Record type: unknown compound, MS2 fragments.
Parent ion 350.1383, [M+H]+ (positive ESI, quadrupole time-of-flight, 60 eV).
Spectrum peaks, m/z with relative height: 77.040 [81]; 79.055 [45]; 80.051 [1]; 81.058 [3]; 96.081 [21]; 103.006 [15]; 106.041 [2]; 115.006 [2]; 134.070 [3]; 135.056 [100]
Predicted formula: C16H20ClN5O2. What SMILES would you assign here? O=C(NC1CC(Cn2cc(Cl)cn2)CC1O)c1cc(C2CC2)[nH]n1.
